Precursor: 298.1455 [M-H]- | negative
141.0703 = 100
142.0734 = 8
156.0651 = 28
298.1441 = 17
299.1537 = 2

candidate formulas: C18H21NO3 (+2.1 ppm), C10H25N3O5S (+4.3 ppm), C12H23F2NO5 (-5.5 ppm), C9H26N5O2PS (-5.7 ppm), C15H25NO3S (-9.2 ppm); 25 CHNOPSFCl formulas within 10 ppm
formula: C18H21NO3
precursor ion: C18H20NO3-
groups: amide; alcohol; benzene ring
smiles: O=C(Cc1cccc2ccccc12)NCC1(O)CCOCC1
instrument: Bruker timsTOF Pro 2
collision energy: 20 eV
ccs: 174.2
